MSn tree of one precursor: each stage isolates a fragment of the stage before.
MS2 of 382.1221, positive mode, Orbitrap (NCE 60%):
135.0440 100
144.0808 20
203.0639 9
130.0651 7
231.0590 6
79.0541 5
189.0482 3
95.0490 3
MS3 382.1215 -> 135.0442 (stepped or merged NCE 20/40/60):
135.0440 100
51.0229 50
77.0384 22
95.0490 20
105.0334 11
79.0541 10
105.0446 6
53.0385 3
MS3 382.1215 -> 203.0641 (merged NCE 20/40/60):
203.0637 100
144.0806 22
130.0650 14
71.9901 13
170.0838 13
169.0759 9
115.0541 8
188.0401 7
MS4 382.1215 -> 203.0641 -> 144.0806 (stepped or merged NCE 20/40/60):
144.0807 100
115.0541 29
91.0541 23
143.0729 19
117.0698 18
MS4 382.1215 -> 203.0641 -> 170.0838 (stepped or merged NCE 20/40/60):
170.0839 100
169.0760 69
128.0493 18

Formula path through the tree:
C20H20N3O3S+ -(C12H13N3OS)-> C8H7O2+
C20H20N3O3S+ -(C9H9NO3)-> C11H11N2S+ -(CHNS)-> C10H10N+
C20H20N3O3S+ -(C9H9NO3)-> C11H11N2S+ -(HS)-> C11H10N2+
1. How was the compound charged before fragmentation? [M+H]+
2. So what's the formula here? C20H19N3O3S
3. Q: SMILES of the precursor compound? Cc1ccccc1-n1ccnc1SCC(=O)NCc1ccc2c(c1)OCO2
